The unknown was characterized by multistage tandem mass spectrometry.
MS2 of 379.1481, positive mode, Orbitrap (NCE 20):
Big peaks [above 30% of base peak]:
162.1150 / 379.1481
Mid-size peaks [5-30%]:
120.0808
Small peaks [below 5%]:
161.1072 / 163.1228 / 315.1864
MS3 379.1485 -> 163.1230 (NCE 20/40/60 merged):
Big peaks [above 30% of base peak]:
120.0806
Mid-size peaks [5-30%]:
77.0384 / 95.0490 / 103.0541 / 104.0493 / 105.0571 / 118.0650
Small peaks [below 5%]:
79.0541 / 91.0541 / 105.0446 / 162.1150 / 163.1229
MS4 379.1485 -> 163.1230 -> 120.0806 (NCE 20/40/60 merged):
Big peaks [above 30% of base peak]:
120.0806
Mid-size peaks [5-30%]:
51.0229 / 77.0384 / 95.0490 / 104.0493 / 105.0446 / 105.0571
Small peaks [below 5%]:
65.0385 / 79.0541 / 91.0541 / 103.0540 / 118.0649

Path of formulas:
C19H24FN2O3S+ -(C9H9FO3S)-> C10H15N2+ -(C2H5N)-> C8H10N+
Adduct: [M+H]+
Formula: C19H23FN2O3S
Smiles: O=S(=O)(CCCOc1ccc(F)cc1)N1CCN(c2ccccc2)CC1
